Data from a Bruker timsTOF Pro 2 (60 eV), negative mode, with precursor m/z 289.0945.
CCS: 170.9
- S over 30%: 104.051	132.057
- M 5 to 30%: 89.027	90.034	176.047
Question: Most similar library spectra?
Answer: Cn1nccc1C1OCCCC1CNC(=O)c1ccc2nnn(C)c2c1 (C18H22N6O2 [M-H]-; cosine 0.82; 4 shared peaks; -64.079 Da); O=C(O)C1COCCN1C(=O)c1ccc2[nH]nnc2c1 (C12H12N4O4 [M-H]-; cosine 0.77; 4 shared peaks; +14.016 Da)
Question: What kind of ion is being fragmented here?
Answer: [M-H]-
Question: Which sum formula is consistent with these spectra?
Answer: C13H14N4O4
Question: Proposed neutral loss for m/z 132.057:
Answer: C6H7NO4
Question: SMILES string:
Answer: Cn1nnc2cc(C(=O)N3CCOCC3C(=O)O)ccc21
